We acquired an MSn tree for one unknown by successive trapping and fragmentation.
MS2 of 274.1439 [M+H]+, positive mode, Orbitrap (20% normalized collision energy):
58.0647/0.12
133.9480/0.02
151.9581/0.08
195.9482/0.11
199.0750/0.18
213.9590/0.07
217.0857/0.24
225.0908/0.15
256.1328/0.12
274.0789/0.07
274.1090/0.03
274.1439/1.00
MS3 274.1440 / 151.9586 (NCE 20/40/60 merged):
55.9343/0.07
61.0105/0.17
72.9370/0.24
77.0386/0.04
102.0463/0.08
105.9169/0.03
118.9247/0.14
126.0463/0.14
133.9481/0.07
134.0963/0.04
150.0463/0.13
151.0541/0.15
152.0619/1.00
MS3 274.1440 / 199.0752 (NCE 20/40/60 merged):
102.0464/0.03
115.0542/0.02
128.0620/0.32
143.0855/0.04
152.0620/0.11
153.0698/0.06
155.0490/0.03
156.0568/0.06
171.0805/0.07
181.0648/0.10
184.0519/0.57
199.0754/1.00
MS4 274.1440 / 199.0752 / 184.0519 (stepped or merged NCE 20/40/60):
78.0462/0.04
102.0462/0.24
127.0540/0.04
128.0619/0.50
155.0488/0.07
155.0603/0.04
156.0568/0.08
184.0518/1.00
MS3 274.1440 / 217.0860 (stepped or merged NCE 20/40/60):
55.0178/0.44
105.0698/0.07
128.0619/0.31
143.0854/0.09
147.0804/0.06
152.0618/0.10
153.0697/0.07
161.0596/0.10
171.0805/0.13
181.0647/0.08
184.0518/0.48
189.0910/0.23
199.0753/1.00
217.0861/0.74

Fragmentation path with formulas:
C16H20NO3+, minus C3H9NO gives C13H11O2+, minus CH3 gives C12H8O2+
C16H20NO3+, minus C3H7N gives C13H13O3+
Q: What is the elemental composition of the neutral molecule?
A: C16H19NO3
Q: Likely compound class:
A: Alkaloids and derivatives > Amaryllidaceae alkaloids
Q: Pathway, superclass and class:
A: Alkaloids; Tyrosine alkaloids; Amarylidaceae alkaloids
Q: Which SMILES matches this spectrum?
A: CN1CCC23C=CC(O)CC2Oc2c(O)ccc(c23)C1
Q: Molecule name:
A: Sanguinine
Q: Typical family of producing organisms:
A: Amaryllidaceae
